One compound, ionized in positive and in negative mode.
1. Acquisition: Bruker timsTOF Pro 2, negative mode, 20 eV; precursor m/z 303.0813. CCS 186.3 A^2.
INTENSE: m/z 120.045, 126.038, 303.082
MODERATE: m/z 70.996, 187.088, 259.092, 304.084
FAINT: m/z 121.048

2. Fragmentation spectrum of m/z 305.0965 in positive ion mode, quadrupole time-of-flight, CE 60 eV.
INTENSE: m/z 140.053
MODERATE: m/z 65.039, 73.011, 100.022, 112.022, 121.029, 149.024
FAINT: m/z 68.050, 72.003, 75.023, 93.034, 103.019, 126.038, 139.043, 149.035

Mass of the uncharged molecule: 304.0886 from 303.0813 as [M-H]-, 304.0892 from 305.0965 as [M+H]+.
formula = C15H16N2O3S
fragments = from the [M+H]+ precursor, 149.024 C8H5O3+; 140.053 C7H10NS+; 121.029 C7H5O2+; 112.022 C5H6NS+; 100.022 C4H6NS+
smiles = Cc1csc(C(C)CNC(=O)c2ccc(C(=O)O)cc2)n1
